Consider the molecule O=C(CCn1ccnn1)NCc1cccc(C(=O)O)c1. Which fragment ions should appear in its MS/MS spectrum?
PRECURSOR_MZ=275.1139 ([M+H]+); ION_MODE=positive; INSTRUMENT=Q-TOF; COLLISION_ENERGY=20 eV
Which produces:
(130.066 73%)
(131.050 33%)
(135.045 100%)
(144.081 10%)
(156.082 2%)
(158.061 30%)
(158.096 4%)
(172.076 9%)
(173.109 3%)
(187.087 3%)
(188.072 51%)
(201.103 21%)
(202.088 11%)
(206.082 69%)
(229.098 6%)
(257.104 68%)
(275.115 9%)
Ion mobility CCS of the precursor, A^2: 155.8
